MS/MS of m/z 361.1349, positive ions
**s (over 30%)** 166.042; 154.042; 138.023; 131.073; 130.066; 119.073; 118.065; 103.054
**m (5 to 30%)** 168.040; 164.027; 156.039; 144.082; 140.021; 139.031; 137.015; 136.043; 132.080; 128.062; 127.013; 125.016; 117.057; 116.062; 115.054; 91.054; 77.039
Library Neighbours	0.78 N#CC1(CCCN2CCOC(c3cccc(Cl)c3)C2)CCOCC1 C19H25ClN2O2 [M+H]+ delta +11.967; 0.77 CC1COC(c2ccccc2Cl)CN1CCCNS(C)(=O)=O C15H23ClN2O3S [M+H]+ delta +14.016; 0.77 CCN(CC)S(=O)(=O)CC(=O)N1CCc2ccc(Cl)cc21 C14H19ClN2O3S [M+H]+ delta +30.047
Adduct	[M+H]+
Neutral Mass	360.1274
Formula	C16H25ClN2O3S
Precursor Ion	C16H26ClN2O3S+
Fragments	131.073 C9H9N+; 130.066 C9H8N+; 118.065 C8H8N+
Diagnostic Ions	125.016 = chlorobenzyl; 91.054 = benzyl/tropylium
Groups	tertiary amine, sulfonamide, benzene ring, morpholine, aryl chloride
Smiles	CCS(=O)(=O)NCCN1CC(c2ccccc2Cl)OCC1(C)C
Name	N-{2-[2-(2-chlorophenyl)-5,5-dimethylmorpholin-4-yl]ethyl}ethane-1-sulfonamide
Instrument	Bruker timsTOF Pro 2
Collision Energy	60 eV
Ccs	177.4
